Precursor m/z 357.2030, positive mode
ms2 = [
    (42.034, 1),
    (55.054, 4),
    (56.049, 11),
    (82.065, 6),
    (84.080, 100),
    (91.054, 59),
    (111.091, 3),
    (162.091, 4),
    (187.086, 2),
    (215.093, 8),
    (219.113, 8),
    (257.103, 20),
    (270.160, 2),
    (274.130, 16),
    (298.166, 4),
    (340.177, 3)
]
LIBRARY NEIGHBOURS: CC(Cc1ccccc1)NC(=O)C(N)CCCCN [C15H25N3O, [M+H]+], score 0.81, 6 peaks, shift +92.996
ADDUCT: [M+H]+
NEUTRAL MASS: 356.1961
CANDIDATE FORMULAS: C18H24N6O2 (-1.0 ppm), C13H25ClN10 (+1.4 ppm), C17H34ClFO2S (+1.4 ppm), C13H27F3N6S (-3.6 ppm), C17H28F4O3 (-4.9 ppm); 25 CHNOPSFCl formulas within 5 ppm
FORMULA: C18H24N6O2
FRAGMENTS: 274.130 C13H16N5O2+, 257.103 C13H13N4O2+, 215.093 C11H11N4O+, 91.054 C7H7+, 84.080 C5H10N+, 82.065 C5H8N+, 56.049 C3H6N+, 55.054 C4H7+
DIAGNOSTIC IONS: 91.054 = benzyl/tropylium; 84.080 = tetrahydropyridinium (piperidine type)
SMILES: NC(=O)CCN(Cc1ccccc1)C(=O)c1cn(C2CCNCC2)nn1
INSTRUMENT: Orbitrap ID-X
COLLISION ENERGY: 30% (normalized)
